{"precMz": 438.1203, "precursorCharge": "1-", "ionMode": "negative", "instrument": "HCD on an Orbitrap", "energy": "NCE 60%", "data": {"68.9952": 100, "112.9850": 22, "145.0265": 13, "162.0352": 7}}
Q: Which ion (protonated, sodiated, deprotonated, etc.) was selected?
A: [M-H]-
Q: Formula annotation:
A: C21H21ClF3N3O2
Q: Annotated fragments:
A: 145.0265 C7H4F3-, 68.9952 CF3-
Q: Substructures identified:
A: amide; tertiary amine; benzene ring; pyrrolidine; trifluoromethyl; aryl chloride
Q: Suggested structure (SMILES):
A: c1cc(CN2CCC(NC(=O)CNC(=O)c3cccc(C(F)(F)F)c3)C2)ccc1Cl
Q: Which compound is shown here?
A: CCR2 antagonist 4
